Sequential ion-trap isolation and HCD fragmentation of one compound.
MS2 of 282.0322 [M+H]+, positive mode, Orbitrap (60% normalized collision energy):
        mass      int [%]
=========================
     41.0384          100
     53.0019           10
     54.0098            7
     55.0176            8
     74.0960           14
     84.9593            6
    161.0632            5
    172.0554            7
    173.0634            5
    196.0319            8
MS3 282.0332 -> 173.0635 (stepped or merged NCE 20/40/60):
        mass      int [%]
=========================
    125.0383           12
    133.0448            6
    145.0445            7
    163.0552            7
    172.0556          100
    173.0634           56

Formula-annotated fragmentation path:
C13H10ClFNO3+ -(C2H2ClO3)-> C11H8FN+
- Neutral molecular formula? C13H9ClFNO3
- Molecular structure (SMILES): O=C(O)c1cn(C2CC2)c2cc(Cl)c(F)cc2c1=O
